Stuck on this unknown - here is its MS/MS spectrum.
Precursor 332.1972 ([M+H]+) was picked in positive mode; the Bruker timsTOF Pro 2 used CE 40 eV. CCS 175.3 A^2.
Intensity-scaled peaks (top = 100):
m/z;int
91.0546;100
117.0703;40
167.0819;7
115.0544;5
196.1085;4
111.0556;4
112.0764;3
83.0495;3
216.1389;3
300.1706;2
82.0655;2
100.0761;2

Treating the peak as [M+H]+ leaves a neutral of 332.1972 - 1.0073 = 331.1899 Da.
Got 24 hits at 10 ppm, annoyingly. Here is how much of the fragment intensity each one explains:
C18H25N3O3 +1.0 ppm, 99%
C12H26N7O2P +4.1 ppm, 97%
C11H22FN9O2 +5.7 ppm, 97%
C14H21N9O +9.1 ppm, 92%
Result: C18H25N3O3 (+1.0 ppm, RDBE 8). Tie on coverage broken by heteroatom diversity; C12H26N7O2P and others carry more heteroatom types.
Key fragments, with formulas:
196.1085 C9H14N3O2+, loss of C9H12O
167.0819 C8H11N2O2+, loss of C10H15NO
117.0703 C9H9+, loss of C9H17N3O3
115.0544 C9H7+, loss of C9H19N3O3
112.0764 C6H10NO+, loss of C12H16N2O2
111.0556 C5H7N2O+, loss of C13H19NO2
91.0546 C7H7+, loss of C11H19N3O3; benzyl/tropylium
83.0495 C5H7O+, loss of C13H19N3O2
Which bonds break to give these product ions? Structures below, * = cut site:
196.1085 *C(*)NCC1CCC(c2nc(C)no2)O1
167.0819 *CC1CCC(c2nc(C)no2)O1
117.0703 *CC(*)Cc1ccccc1
115.0544 *CC(*)Cc1ccccc1
Result: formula C18H25N3O3, SMILES COCC(Cc1ccccc1)NCC1CCC(c2nc(C)no2)O1
